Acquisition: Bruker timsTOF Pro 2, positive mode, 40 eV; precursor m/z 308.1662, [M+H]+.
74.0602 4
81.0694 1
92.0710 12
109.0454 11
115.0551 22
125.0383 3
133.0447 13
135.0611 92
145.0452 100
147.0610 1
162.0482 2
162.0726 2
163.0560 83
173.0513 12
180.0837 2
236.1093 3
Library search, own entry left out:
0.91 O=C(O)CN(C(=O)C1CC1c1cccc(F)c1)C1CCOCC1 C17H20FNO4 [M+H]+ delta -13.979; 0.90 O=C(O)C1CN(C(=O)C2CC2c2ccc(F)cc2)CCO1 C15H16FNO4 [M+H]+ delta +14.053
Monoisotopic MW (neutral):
307.1584
Possible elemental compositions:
C17H22FNO3 (+1.8 ppm), C14H23F2NO4 (-1.9 ppm), C11H23FN5O2P (+5.2 ppm), C12H25N3O4S (+7.6 ppm), C12H20F3N5O (-10.0 ppm); 22 CHNOPSFCl formulas within 10 ppm
Which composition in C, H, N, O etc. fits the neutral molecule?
C17H22FNO3
What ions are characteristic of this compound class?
109.0454 = fluorobenzyl
What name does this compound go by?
N-[3-(cyclopropylmethoxy)-2-hydroxypropyl]-2-(3-fluorophenyl)cyclopropane-1-carboxamide
Annotated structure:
O=C(NCC(O)COCC1CC1)C1CC1c1cccc(F)c1
